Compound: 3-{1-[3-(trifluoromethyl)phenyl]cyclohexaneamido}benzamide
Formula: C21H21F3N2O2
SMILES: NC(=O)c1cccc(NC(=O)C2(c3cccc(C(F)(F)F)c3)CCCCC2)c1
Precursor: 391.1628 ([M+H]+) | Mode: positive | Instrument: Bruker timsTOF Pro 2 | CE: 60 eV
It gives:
| m/z | rel. int. | ion |
|---|---|---|
| 116.050 | 18 |  |
| 130.066 | 24 |  |
| 142.066 | 22 |  |
| 159.042 | 100 | C8H6F3+ |
| 165.052 | 22 |  |
| 167.086 | 21 |  |
| 184.113 | 22 |  |
| 185.058 | 29 | C10H8F3+ |
Collision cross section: 198.9
